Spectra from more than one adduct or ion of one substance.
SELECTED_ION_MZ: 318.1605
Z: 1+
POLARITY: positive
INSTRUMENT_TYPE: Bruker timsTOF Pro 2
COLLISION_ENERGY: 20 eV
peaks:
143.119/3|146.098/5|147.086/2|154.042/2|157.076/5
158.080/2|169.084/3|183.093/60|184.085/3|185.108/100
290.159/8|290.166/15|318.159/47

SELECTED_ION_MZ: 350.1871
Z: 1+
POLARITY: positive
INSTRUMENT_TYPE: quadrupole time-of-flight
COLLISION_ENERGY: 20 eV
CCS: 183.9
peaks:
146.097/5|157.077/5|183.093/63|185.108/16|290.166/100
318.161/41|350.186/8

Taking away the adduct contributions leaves 349.1794 from 318.1605 as [M+H-CH3OH]+, 349.1798 from 350.1871 as [M+H]+.
1. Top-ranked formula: C21H23N3O2
2. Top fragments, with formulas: from the [M+H-CH3OH]+ precursor, 290.166 C19H20N3+, 185.108 C12H13N2+, 183.093 C12H11N2+, 157.076 C10H9N2+, 146.098 C10H12N+
3. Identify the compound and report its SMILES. COC(C(=O)NC1CCN(c2ccccc2C#N)CC1)c1ccccc1
4. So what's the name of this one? N-[1-(2-cyanophenyl)piperidin-4-yl]-2-methoxy-2-phenylacetamide
